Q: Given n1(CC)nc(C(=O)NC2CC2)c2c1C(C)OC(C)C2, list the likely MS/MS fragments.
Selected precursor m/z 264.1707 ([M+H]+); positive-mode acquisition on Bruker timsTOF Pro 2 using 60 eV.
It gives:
67.0184:0.09 (C4H3O+);
77.0394:0.24;
80.0504:0.18;
107.0609:0.02 (C6H7N2+);
135.0563:1.00 (C7H7N2O+);
163.0880:0.20 (C9H11N2O+)
